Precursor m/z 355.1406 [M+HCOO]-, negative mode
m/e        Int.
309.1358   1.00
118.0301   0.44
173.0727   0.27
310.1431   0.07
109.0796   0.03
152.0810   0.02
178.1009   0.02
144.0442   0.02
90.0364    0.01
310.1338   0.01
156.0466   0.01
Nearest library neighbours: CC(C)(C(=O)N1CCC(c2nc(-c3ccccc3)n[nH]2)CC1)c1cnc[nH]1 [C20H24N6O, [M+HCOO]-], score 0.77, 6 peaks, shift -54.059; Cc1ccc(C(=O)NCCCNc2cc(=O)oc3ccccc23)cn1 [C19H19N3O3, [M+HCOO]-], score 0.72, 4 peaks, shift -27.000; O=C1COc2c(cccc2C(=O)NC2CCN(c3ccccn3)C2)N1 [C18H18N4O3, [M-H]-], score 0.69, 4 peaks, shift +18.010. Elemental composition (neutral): C17H18N4O2. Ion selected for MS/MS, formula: C18H19N4O4-. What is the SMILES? Cc1n[nH]c(C)c1CC(=O)N1CC(Oc2ccc(C#N)cc2)C1. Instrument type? Bruker timsTOF Pro 2. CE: 20/40/60 eV combined. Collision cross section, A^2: 182.6.
